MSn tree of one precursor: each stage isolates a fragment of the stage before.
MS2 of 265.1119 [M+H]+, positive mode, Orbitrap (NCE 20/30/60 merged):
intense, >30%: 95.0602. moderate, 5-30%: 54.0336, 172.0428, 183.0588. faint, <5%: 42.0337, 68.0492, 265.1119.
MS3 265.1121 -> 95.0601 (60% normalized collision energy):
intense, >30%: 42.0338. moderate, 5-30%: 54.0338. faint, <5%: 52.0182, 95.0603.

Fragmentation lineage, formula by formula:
C12H17N4OS+ -(C7H10N2OS)-> C5H7N2+
{"formula": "C12H16N4OS", "smiles": "CC(C)c1nc(C(=O)NCc2cnn(C)c2)cs1", "name": "N-[(1-methyl-1H-pyrazol-4-yl)methyl]-2-(propan-2-yl)-1,3-thiazole-4-carboxamide"}
